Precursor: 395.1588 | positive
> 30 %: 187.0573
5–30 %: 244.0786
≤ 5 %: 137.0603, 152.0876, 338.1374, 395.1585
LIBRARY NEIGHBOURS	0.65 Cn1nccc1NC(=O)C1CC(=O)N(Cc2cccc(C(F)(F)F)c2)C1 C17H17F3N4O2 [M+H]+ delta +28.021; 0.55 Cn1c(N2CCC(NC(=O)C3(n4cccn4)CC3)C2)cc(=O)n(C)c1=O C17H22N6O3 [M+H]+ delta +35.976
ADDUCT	[M+H]+
NEUTRAL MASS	394.1504
CANDIDATE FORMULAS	C17H31ClN2O2S2 (-0.1 ppm), C20H21F3N2O3 (+2.8 ppm), C17H25ClF6O (+4.3 ppm), C18H26N4O2S2 (+4.6 ppm); 137 CHNOPSFCl formulas within 10 ppm
FORMULA	C20H21F3N2O3
SMILES	N(C)(Cc1ccc(OC(F)F)c(OC)c1)C(=O)NC1CC1c1ccc(F)cc1
INSTRUMENT	Bruker timsTOF Pro 2
COLLISION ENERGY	20 eV
CCS	193.1
